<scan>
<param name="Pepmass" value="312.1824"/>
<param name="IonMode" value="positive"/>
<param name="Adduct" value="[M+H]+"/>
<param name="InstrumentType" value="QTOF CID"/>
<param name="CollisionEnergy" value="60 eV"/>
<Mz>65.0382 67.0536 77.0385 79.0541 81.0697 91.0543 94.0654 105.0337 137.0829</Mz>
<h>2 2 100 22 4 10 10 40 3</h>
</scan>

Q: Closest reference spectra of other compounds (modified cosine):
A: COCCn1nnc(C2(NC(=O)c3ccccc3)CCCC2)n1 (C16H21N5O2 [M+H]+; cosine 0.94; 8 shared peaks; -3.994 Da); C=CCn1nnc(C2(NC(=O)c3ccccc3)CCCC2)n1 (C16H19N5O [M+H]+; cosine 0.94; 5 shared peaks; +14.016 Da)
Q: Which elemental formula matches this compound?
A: C17H21N5O
Q: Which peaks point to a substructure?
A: 105.0337 = benzoyl, 77.0385 = phenyl
Q: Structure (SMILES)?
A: O=C(NC1(c2nnn(CC3CC3)n2)CCCC1)c1ccccc1
